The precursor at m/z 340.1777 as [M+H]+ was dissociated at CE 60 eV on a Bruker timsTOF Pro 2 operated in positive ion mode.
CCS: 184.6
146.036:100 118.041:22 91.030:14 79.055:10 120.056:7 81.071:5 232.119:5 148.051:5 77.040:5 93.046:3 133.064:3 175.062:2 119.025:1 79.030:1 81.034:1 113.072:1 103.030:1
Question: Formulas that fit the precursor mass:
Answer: C10H23ClFN9O (+1.8 ppm), C9H23FN9O2P (+2.3 ppm), C18H21N5O2 (+2.6 ppm), C15H27F2NO3S (+7.2 ppm); 33 CHNOPSFCl formulas within 10 ppm
Question: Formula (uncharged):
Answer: C18H21N5O2
Question: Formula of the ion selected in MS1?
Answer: C18H22N5O2+
Question: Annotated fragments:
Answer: 146.036 C7H4N3O+; 118.041 C6H4N3+; 91.030 C5H3N2+
Question: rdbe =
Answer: 11
Question: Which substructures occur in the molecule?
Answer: amide; piperazine; imidazole
Question: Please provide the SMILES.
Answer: O=C(c1cnc2cccnn12)N1CCN(C(=O)C2CC23CCC3)CC1
Question: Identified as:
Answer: 1-{imidazo[1,2-b]pyridazine-3-carbonyl}-4-{spiro[2.3]hexane-1-carbonyl}piperazine
